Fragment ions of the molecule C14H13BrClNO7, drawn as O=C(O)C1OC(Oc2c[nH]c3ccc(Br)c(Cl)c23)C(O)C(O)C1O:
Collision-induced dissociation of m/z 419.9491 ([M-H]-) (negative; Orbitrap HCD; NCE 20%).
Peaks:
m/z, I(rel), annotation
59.0137, 0.145, C2H3O2-
71.0137, 0.051, C3H3O2-
75.0086, 0.109, C2H3O3-
78.9190, 0.026, Br-
85.0294, 0.191, C4H5O2-
87.0086, 0.033, C3H3O3-
89.0243, 0.040, C3H5O3-
95.0138, 0.068, C5H3O2-
99.0087, 0.100, C4H3O3-
103.0036, 0.090, C3H3O4-
113.0244, 1.000, C5H5O3-
115.0036, 0.033, C4H3O4-
117.0193, 0.065, C4H5O4-
129.0194, 0.059, C5H5O4-
157.0142, 0.054, C6H5O5-
175.0247, 0.252, C6H7O6-
242.9086, 0.056, 
243.9165, 0.365, C8H4BrClNO-
285.9269, 0.057, C10H6BrClNO2-
419.9475, 0.959, C14H12BrClNO7-
